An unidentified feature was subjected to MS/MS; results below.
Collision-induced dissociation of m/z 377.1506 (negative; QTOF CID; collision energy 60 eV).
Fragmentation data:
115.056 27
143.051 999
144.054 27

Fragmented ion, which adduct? [M-H]-
Give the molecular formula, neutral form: C22H22N2O4
Functional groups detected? amide; methoxy; carbamate; benzene ring
What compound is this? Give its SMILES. COC(=O)NCc1ccc(NC(=O)C(C)Oc2cccc3ccccc23)cc1
